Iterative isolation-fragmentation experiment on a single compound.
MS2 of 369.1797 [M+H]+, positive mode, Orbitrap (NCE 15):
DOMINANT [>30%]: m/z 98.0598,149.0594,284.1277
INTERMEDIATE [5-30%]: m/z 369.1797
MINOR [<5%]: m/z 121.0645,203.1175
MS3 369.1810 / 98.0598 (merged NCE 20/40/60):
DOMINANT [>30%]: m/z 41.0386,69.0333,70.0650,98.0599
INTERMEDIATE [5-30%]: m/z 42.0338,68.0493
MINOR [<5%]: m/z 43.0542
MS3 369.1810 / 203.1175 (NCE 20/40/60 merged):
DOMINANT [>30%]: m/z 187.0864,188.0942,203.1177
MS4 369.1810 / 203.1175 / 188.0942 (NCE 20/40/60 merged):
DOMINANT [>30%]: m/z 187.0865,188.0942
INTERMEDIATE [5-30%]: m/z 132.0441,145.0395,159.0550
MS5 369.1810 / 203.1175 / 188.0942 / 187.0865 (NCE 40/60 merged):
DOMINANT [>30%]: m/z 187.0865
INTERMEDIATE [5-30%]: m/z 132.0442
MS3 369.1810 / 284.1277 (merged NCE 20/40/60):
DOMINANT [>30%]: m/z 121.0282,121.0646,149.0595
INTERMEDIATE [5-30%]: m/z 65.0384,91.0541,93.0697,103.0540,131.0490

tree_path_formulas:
C21H25N2O4+, minus C16H17NO3 gives C5H8NO+
C21H25N2O4+, minus C9H10O3 gives C12H15N2O+, minus CH3 gives C11H12N2O+, minus H gives C11H11N2O+
C21H25N2O4+, minus C4H7NO gives C17H18NO3+
1. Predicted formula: C21H24N2O4
2. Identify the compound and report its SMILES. CCOc1ccccc1C(=O)N(CN1CCCC1=O)c1ccccc1OC
